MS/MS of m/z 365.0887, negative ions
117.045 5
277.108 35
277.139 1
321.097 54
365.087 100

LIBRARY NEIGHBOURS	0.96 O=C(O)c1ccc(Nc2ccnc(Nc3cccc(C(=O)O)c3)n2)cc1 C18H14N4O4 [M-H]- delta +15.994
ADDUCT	[M-H]-
FORMULA	C18H14N4O5
NAME	5-))2-(3-Carboxyanilino)pyrimidin-4-yl(amino(-2-hydroxybenzoic acid
SMILES	c1cc(Nc2nccc(Nc3ccc(O)c(C(=O)O)c3)n2)cc(C(=O)O)c1
INSTRUMENT	Orbitrap ID-X
COLLISION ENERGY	NCE 20
